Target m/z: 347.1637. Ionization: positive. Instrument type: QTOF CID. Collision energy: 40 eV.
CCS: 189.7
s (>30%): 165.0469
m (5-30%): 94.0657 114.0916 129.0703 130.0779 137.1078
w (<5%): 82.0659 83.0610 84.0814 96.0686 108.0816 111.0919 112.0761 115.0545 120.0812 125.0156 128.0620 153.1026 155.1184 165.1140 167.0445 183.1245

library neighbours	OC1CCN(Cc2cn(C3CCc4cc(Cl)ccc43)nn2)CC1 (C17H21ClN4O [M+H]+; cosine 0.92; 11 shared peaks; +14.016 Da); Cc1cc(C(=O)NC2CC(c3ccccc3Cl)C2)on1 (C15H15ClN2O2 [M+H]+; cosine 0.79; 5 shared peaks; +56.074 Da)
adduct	[M+H]+
candidate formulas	C18H23ClN4O (+1.1 ppm), C15H26F4O2S (-7.3 ppm), C19H26N2S2 (+7.7 ppm); 65 CHNOPSFCl formulas within 10 ppm
formula	C18H23ClN4O
rdbe	9
groups	alcohol; tertiary amine; benzene ring; piperidine; aryl chloride
name	1-({1-[(1S)-7-chloro-1,2,3,4-tetrahydronaphthalen-1-yl]-1H-1,2,3-triazol-4-yl}methyl)piperidin-4-ol
smiles	OC1CCN(Cc2cn(C3CCCc4ccc(Cl)cc43)nn2)CC1
